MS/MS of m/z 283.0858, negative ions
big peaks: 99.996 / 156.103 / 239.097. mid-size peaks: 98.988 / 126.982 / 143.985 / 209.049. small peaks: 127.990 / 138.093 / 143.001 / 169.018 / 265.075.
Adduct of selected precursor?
[M-H]-
Which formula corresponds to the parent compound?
C13H17ClN2O3
Fragment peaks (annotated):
239.097 C12H16ClN2O-; 209.049 C10H10ClN2O-; 156.103 C8H14NO2-; 126.982 C5H2ClNO-; 99.996 C4H3ClN-
RDBE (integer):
6
Compound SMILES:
O=C(O)CCC1CCCN(C(=O)c2cc(Cl)c[nH]2)C1
Instrument:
Bruker timsTOF Pro 2
Which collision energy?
40 eV
Collision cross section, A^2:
164.1
